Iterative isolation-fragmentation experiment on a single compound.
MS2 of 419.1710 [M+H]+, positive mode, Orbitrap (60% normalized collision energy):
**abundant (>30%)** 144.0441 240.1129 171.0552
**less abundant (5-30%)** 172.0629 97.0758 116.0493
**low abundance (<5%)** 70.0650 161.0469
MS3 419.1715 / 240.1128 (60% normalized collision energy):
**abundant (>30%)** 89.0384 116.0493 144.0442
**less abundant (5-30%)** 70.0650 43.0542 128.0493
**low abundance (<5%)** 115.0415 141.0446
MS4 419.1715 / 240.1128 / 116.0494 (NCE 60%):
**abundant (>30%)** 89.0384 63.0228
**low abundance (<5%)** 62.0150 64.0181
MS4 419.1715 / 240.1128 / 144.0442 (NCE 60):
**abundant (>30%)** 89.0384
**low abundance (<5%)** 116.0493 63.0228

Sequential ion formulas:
C23H23N4O4+, minus C9H9NO3 gives C14H14N3O+, minus C6H8N2O gives C8H6N+
C23H23N4O4+, minus C9H9NO3 gives C14H14N3O+, minus C5H8N2 gives C9H6NO+
Anyone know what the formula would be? C23H22N4O4. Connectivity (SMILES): CCCc1nnc(-c2cc3ccccc3n2CC(=O)Nc2ccc3c(c2)OCCO3)o1.
